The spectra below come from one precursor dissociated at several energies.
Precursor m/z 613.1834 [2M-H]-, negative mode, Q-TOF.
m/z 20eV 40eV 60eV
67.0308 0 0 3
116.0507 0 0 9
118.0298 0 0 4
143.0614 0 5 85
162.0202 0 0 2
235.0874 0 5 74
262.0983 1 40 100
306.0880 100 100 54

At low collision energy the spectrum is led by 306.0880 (C17H12N3O3-); at high energy, 262.0983 (C16H12N3O-) takes over.
1. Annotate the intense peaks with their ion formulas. 306.0880 C17H12N3O3-, 262.0983 C16H12N3O-, 143.0614 C9H7N2-
2. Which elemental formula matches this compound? C17H13N3O3
3. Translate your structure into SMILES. O=C(O)c1cccc(NC(=O)c2cccc(-n3cccn3)c2)c1
